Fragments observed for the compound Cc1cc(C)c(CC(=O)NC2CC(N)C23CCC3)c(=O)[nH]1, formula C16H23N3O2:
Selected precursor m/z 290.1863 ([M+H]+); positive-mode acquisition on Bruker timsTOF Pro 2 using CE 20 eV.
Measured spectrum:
110.097 16
127.123 15
136.076 35
164.071 100
273.160 3
290.187 14
Collision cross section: 173.0
